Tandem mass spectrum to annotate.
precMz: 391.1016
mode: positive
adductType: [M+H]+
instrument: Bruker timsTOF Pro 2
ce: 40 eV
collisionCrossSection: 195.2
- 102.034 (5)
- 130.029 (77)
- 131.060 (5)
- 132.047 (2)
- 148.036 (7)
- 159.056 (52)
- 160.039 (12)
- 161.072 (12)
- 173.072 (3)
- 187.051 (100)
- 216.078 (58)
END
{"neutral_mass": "390.0940", "precursor_ion": "C18H14F3N4O3+", "fragments": "187.051 C10H7N2O2+, 148.036 C6H5F3N+, 131.060 C8H7N2+, 130.029 C8H4NO+", "formula": "C18H13F3N4O3", "rdbe": "13", "groups": "amide, benzene ring, aryl fluoride", "smiles": "Cn1nc(C(=O)NCC(=O)Nc2ccc(F)c(F)c2F)c2ccccc2c1=O"}
